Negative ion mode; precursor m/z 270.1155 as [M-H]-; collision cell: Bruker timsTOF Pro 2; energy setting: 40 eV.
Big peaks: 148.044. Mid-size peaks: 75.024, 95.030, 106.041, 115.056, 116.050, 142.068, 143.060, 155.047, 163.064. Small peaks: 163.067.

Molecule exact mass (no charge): 271.1233
State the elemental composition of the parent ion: C14H13FN5-
Which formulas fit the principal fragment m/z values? 155.047 C9H5N3-; 142.068 C10H8N-; 95.030 C6H4F-
Annotation, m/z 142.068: C10H8N-
What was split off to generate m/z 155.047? C5H8FN2
Identify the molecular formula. C14H14FN5
Rings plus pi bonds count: 10
Groups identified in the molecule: aniline nitrogen; benzene ring; imidazole; pyrazole; aryl fluoride
Known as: 1-(2-fluorophenyl)-N-[(1H-imidazol-2-yl)methyl]-5-methyl-1H-pyrazol-4-amine
Structure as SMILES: Cc1c(NCc2ncc[nH]2)cnn1-c1ccccc1F
